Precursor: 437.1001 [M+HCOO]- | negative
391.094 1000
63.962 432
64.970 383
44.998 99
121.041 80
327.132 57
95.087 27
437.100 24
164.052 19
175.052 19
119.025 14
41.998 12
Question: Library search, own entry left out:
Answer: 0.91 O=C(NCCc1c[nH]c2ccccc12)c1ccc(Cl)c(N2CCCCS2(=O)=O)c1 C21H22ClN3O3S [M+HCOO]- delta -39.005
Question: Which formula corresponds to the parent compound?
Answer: C16H19F3N2O4S
Question: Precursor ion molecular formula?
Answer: C17H20F3N2O6S-
Question: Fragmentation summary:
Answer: 391.094 C16H18F3N2O4S-, 327.132 C16H18F3N2O2-, 121.041 C6H5N2O-, 64.970 HO2S-, 63.962 O2S-
Question: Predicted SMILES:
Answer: O=C(NCc1ccc(OCC(F)(F)F)nc1)C1CC12CCS(=O)(=O)CC2
Question: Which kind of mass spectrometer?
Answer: Orbitrap ID-X, MSn scans merged into one pseudo-MS2
Question: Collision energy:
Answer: merged NCE 15/20/40/60
